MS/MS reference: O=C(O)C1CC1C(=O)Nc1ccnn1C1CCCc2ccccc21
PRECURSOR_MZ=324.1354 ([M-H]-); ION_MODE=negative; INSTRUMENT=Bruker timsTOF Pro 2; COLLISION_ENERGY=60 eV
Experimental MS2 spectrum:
```
  '82.040' '0.731' = C3H4N3-
  '108.020' '1.000' = C4H2N3O-
  '109.061' '0.025'
  '150.065' '0.518'
```
